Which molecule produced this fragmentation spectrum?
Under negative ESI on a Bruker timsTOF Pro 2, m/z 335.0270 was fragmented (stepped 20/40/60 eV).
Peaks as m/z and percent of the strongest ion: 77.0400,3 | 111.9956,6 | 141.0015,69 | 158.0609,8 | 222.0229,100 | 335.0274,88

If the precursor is [M-H]-, then M = 335.0270 + 1.0073 = 336.0343 Da.
formula_candidates=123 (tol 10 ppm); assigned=C15H13ClN2O3S; error=+2.2 ppm; rdbe=10
Fragment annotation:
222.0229 C10H8NO3S-, loss of C5H4ClN
158.0609 C10H8NO-, loss of C5H4ClNO2S
141.0015 C6H5O2S-, loss of C9H7ClN2O
111.9956 C5H3ClN-, loss of C10H9NO3S
77.0400 C6H5-, loss of C9H7ClN2O3S
Matched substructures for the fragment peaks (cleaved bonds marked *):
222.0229 *C(=O)NC1CCS(=O)(=O)c2ccccc21
141.0015 *c1ccccc1S(*)(=O)=O
111.9956 *c1ccncc1Cl
77.0400 *c1ccccc1*
Result: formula C15H13ClN2O3S, SMILES O=C(NC1CCS(=O)(=O)c2ccccc21)c1ccncc1Cl
